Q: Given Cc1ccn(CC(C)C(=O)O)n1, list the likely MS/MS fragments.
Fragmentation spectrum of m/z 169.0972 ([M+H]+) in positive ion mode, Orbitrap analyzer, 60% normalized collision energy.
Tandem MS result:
> 30 %: 83.0600 | 5–30 %: 109.0757; 95.0600; 69.0331; 56.0492; 45.0333; 43.0177; 42.0337; 41.0384 | ≤ 5 %: 123.0914
